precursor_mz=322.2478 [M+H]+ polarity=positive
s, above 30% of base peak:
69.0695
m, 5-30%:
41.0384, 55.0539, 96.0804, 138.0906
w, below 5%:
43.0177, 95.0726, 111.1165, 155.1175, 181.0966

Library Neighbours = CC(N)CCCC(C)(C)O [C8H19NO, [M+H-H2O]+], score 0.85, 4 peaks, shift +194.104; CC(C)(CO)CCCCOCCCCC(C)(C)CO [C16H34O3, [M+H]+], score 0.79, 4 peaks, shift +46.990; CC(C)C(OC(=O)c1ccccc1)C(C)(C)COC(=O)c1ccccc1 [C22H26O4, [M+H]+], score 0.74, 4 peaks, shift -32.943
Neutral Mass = 321.2416
Candidate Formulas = C13H32ClN7 (-0.8 ppm), C11H28FN9O (+1.4 ppm), C18H31N3O2 (-3.4 ppm), C16H30F3N3 (+4.2 ppm), C14H27N9 (+4.9 ppm)
Formula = C18H31N3O2
Fragments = 155.1175 C8H15N2O+; 138.0906 C8H12NO+; 111.1165 C8H15+; 96.0804 C6H10N+; 95.0726 C6H9N+; 69.0695 C5H9+; 55.0539 C4H7+; 41.0384 C3H5+
Groups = urea
Smiles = Cc1noc(C)c1C(C)CNC(=O)N(C)C1CCC(C)(C)CC1
Instrument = Orbitrap ID-X
Collision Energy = NCE 60%
